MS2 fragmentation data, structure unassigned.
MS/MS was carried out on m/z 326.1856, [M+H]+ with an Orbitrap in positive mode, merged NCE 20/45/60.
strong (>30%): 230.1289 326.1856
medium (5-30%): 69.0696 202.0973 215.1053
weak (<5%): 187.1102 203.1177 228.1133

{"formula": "C19H23N3O2", "groups": "amide, methoxy, benzene ring, imidazole", "smiles": "N1(C(=O)C2CCCC2)CCCn2cc(-c3cccc(OC)c3)nc21", "name": "8-CYCLOPENTANECARBONYL-2-(3-METHOXYPHENYL)-5H,6H,7H,8H-IMIDAZO[1,2-A]PYRIMIDINE"}
